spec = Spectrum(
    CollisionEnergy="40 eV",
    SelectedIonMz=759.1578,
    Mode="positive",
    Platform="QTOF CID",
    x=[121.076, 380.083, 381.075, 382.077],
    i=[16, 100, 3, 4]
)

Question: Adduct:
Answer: [2M+H]+
Question: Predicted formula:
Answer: C17H18ClN3O3S
Question: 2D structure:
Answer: O=C(NC1CCc2[nH]ncc2C1)C1(S(=O)(=O)c2ccc(Cl)cc2)CC1
Question: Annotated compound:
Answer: 1-(4-chlorobenzenesulfonyl)-N-(4,5,6,7-tetrahydro-1H-indazol-5-yl)cyclopropane-1-carboxamide
